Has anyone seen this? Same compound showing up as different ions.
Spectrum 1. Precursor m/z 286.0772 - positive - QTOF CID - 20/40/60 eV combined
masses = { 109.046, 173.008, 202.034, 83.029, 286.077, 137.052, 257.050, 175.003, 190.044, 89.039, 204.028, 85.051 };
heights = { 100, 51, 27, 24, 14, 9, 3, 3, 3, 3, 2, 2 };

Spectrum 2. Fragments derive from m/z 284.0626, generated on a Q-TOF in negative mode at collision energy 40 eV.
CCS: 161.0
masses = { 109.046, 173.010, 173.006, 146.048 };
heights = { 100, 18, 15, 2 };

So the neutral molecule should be 285.0699 from 286.0772 as [M+H]+, 285.0699 from 284.0626 as [M-H]-.
formula	C10H12FN5O2S
fragments	from the [M-H]- precursor, 109.046 C7H6F-
smiles	Cc1cc(S(=O)(=O)NCc2nnnn2C)ccc1F
name	4-fluoro-3-methyl-N-[(1-methyl-1H-1,2,3,4-tetrazol-5-yl)methyl]benzene-1-sulfonamide
